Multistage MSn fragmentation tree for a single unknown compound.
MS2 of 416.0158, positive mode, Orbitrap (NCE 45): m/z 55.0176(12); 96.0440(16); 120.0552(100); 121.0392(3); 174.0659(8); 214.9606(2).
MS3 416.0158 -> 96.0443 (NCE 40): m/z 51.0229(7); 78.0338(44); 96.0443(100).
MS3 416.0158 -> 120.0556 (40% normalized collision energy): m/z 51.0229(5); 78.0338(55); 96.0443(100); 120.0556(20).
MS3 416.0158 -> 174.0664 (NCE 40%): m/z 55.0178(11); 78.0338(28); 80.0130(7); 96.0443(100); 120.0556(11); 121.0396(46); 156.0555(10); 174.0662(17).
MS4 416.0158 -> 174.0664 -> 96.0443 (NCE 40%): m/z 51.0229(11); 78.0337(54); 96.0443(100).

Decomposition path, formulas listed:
C17H12BrFN5O2+ -(C11H6BrFN2O2)-> C6H6N3+
C17H12BrFN5O2+ -(C8H4BrFN2O)-> C9H8N3O+
Which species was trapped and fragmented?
[M+H]+
What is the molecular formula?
C17H11BrFN5O2
Which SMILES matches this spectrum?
o1nc(-c2ccccn2)nc1CCc1nc(-c2cc(Br)ccc2F)no1
